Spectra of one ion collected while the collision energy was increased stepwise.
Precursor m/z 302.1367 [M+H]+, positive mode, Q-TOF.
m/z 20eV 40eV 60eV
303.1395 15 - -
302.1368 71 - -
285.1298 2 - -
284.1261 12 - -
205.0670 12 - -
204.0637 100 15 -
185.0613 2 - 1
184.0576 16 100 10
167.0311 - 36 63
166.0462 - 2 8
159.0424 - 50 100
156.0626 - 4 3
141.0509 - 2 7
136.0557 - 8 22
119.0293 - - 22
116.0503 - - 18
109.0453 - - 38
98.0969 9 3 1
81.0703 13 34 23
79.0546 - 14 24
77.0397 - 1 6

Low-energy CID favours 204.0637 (C9H9F3NO+), whereas high-energy CID favours 159.0424 (C8H6F3+).
Question: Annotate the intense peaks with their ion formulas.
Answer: 284.1261 C15H17F3NO+; 204.0637 C9H9F3NO+; 159.0424 C8H6F3+; 119.0293 C8H4F+; 109.0453 C7H6F+; 81.0703 C6H9+; 79.0546 C6H7+
Question: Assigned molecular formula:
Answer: C15H18F3NO2
Question: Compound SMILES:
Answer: O=C(Cc1cccc(C(F)(F)F)c1)NC1CCC(O)CC1
